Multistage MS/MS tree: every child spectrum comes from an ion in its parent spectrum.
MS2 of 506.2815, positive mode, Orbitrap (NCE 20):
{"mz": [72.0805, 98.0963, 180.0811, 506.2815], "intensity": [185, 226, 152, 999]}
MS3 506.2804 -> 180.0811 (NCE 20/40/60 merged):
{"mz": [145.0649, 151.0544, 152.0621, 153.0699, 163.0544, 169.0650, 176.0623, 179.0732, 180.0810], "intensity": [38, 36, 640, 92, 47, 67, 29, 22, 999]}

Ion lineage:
C33H36N3O2+ -(C20H26N2O2)-> C13H10N+
- Ionized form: [M+H]+
- Which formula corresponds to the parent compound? C33H35N3O2
- Identify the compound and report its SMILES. CC(C)NCC(O)COC(Cn1c2ccccc2c2ccccc21)Cn1c2ccccc2c2ccccc21
